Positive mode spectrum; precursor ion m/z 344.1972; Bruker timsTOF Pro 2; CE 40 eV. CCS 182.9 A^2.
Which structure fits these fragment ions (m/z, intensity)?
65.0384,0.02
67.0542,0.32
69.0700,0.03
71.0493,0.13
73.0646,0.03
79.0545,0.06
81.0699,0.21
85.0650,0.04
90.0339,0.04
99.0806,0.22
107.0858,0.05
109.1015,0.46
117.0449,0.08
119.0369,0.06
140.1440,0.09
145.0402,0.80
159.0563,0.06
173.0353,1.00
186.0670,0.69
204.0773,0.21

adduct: [M+H]+
formula: C19H25N3O3
smiles: CCC1(CC)C(OC)CC1N(C)C(=O)c1n[nH]c2ccccc2c1=O
